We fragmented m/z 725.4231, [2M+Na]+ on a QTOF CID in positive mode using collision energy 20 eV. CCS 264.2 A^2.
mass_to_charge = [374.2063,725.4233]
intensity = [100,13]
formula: C18H29N3O4
precursor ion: C36H58N6NaO8+
